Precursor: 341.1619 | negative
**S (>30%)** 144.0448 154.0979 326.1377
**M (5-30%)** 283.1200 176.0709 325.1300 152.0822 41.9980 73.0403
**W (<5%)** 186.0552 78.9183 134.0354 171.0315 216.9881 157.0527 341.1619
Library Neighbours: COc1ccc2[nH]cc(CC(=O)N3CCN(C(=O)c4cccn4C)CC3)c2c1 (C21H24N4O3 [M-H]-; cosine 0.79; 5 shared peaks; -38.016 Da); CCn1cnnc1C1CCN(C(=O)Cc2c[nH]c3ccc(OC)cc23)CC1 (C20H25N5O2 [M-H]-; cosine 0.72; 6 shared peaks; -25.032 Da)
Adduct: [M-H]-
Neutral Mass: 342.1692
Candidate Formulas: C18H22N4O3 (0.0 ppm), C17H30Cl2F2 (-0.3 ppm), C11H19FN10O2 (+4.5 ppm); 25 CHNOPSFCl formulas within 5 ppm
Formula: C18H22N4O3
Neutral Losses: CH3 (a methyl radical) to 326.1377
Smiles: COc1ccc2[nH]cc(CC(=O)N3CCC4C(C3)NC(=O)N4C)c2c1
Instrument: Orbitrap ID-X
Collision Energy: 45% (normalized)
